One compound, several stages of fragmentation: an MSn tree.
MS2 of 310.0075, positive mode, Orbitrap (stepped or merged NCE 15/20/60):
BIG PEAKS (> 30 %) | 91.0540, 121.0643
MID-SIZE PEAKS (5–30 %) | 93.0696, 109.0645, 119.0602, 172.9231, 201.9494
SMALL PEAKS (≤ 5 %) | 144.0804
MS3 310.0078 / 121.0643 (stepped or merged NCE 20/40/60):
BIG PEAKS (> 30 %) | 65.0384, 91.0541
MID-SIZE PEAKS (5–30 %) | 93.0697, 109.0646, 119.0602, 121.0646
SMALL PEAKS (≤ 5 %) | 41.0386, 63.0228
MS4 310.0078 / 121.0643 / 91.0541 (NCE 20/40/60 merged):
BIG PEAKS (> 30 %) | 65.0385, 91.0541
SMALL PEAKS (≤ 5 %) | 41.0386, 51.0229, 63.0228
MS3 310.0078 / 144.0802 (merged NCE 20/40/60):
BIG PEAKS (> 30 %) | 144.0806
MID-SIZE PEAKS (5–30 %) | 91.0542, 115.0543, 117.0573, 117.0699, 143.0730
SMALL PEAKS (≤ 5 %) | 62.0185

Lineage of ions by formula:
C13H13BrNO3+, minus C5H4BrNO2 gives C8H9O+, minus CH2O gives C7H7+
{"adduct": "[M+H]+", "formula": "C13H12BrNO3", "smiles": "COc1ccccc1CNC(=O)c1ccc(Br)o1", "name": "5-bromo-N-(2-methoxybenzyl)-2-furamide"}
